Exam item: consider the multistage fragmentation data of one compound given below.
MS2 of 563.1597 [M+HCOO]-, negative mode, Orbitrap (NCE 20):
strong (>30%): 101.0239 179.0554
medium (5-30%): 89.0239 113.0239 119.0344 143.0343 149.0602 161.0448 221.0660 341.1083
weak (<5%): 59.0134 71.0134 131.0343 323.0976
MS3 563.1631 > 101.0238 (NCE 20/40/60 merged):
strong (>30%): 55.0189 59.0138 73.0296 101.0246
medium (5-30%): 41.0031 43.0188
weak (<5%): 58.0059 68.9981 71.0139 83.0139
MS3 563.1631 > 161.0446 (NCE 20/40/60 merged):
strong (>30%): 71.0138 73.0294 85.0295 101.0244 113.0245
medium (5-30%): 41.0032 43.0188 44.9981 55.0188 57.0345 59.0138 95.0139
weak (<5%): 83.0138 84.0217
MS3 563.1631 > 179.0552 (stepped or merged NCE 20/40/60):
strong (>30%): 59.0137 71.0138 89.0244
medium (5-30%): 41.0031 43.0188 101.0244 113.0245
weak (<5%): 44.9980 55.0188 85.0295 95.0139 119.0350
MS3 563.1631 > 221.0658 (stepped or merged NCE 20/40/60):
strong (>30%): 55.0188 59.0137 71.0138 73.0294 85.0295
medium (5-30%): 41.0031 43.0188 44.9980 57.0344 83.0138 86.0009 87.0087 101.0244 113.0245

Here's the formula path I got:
C23H31O16- -(C19H26O13)-> C4H5O3-
C23H31O16- -(C17H22O11)-> C6H9O5-
C23H31O16- -(C17H20O10)-> C6H11O6-
C23H31O16- -(C15H18O9)-> C8H13O7-
Which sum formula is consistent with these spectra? C22H30O14. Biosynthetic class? Terpenoids; Monoterpenoids; Secoiridoid monoterpenoids. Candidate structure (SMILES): C=CC1C2=CCOC(=O)C2=COC1OC1OC(COC2OC(CO)C(O)C(O)C2O)C(O)C(O)C1O. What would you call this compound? 6'-O-beta-D-Glucosylgentiopicroside. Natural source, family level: Gentianaceae.
